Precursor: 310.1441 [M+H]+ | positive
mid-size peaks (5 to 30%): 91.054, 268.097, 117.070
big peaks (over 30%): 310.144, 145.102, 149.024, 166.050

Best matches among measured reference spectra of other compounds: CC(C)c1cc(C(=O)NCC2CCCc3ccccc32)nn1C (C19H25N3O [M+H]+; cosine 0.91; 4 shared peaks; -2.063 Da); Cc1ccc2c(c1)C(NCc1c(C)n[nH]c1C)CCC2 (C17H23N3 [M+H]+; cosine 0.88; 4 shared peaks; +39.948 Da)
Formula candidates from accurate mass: C19H19NO3 (+1.1 ppm), C17H21F2NS (+1.8 ppm), C13H21F2NO5 (-6.3 ppm); 32 CHNOPSFCl formulas within 10 ppm
Give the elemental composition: C19H19NO3
Groups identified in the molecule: carboxylic acid; amide; benzene ring
Which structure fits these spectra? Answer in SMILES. O=C(O)c1ccc(C(=O)NC(Cc2ccccc2)C2CC2)cc1
Which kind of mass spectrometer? Bruker timsTOF Pro 2
Collision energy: 20 eV
Collision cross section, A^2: 175.6
